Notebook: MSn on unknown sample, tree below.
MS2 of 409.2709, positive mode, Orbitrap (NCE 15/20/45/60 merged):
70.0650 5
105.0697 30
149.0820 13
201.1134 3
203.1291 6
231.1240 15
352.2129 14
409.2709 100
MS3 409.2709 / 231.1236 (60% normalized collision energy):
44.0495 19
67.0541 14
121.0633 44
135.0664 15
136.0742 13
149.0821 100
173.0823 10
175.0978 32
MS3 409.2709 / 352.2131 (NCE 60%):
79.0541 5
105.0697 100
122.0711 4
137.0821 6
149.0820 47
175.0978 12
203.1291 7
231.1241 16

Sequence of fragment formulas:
C23H33N6O+, minus C11H18N2 gives C12H15N4O+
C23H33N6O+, minus C3H7N gives C20H26N5O+
{"adduct": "[M+H]+", "formula": "C23H32N6O", "smiles": "n1cncc(N2CCC(C(=O)NC(C)c3ccccc3)CC2)c1N1CCN(C)CC1"}
